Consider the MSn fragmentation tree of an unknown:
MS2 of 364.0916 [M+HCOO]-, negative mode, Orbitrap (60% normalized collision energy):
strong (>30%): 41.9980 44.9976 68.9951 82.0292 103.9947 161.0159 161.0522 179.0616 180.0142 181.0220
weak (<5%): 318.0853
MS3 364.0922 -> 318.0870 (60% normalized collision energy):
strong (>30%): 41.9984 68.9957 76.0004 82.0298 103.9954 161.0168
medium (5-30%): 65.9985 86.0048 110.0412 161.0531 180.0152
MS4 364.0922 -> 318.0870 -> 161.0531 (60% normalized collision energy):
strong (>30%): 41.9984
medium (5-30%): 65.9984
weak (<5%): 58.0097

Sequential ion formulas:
C14H14F4N3O4- -(CH2O2)-> C13H12F4N3O2- -(C7H5F2NO)-> C6H7F2N2O-
1. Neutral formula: C13H13F4N3O2
2. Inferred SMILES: O=C(CN1CCN(c2ccc(F)cc2)C1=O)NCC(F)(F)F
